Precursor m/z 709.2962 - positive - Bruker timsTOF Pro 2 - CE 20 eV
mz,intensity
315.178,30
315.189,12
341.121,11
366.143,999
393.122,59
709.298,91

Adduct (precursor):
[2M+Na]+
neutral_monoisotopic_mass:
343.1532
Molecular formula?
C18H21N3O4
Assign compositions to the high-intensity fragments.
366.143 C18H21N3NaO4+
